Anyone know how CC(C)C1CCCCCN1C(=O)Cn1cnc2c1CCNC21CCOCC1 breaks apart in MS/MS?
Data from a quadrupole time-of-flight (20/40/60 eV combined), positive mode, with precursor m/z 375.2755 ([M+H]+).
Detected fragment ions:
high: 375.2777 [C21H35N4O2+] 346.2504 [C20H32N3O2+] | mid: 317.2388 316.2397 [C19H30N3O+] 140.1444 [C9H18N+] | low: 358.2510 [C21H32N3O2+] 328.2398 [C20H30N3O+] 81.0712 [C6H9+]
Collision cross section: 197.0
